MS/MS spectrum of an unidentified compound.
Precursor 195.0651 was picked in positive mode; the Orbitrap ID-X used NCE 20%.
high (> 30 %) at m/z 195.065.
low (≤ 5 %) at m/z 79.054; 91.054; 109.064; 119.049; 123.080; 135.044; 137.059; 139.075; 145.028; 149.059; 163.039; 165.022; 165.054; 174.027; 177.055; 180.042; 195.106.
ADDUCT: [M+H]+
PRECURSOR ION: C10H11O4+
NEUTRAL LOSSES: CH2O (formaldehyde) to 165.054
FORMULA: C10H10O4
CLASS: Organoheterocyclic compounds / Isocoumarans
GROUPS: lactone; methoxy; benzene ring
SMILES: c1c(OC)cc2c(c1OC)C(=O)OC2
NAME: 5,7-Dimethoxyphthalide
REPORTED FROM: Helichrysum italicum
